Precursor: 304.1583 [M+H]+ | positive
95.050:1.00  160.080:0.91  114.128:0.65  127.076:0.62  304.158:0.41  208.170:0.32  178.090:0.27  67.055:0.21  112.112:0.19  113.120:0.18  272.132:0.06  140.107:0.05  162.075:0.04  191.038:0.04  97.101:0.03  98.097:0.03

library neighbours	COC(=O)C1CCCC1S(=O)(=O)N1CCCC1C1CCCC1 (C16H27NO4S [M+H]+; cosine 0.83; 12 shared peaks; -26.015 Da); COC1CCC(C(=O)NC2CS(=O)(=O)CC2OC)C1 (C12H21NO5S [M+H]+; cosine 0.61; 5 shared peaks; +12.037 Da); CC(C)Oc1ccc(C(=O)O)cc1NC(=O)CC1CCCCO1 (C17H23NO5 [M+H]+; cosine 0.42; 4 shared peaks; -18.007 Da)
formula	C14H25NO4S
smiles	C1CCC(C(=O)OC)C1S(=O)(=O)N1CC(C)CC(C)C1
instrument	Bruker timsTOF Pro 2
collision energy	20 eV
ccs	165.7
